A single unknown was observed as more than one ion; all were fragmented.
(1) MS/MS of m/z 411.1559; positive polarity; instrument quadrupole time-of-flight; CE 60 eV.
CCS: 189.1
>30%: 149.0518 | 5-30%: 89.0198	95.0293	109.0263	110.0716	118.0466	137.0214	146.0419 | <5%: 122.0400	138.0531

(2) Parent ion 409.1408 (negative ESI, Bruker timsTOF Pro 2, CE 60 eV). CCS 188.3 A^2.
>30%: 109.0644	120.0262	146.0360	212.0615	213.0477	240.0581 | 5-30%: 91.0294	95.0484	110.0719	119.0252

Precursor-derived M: 410.1486 from 411.1559 as [M+H]+; 410.1481 from 409.1408 as [M-H]-.
{"formula": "C18H18F4N6O", "fragments": "from the [M-H]- precursor, 213.0477 C12H6FN2O-; 212.0615 C12H7FN3-; 110.0719 C5H8N3-; 91.0294 C5H3N2-", "smiles": "CCc1nc(CN2CCC(c3nc(-c4cccc(F)c4)no3)(C(F)(F)F)C2)n[nH]1"}
